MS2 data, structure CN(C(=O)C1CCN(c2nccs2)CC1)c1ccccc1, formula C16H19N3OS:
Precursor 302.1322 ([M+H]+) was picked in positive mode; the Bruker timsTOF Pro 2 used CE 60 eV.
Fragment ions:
>30% at m/z 113.0171.
5-30% at m/z 77.0392; 86.0064; 99.0141; 106.0657; 111.0018; 112.0219; 125.0172; 139.0327; 165.0487.
<5% at m/z 93.0577; 151.0329.
CCS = 171.6
